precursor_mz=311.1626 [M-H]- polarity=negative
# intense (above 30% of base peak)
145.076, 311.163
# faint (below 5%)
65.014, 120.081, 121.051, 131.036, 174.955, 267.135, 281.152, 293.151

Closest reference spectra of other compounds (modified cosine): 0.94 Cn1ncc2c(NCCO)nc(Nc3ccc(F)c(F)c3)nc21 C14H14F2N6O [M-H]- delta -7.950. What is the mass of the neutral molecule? 312.1699. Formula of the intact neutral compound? C16H20N6O. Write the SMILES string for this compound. Cc1cc(C)cc(Nc2nc(NCCO)c3cnn(C)c3n2)c1. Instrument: Orbitrap ID-X. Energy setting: stepped or merged NCE 20/45/60.
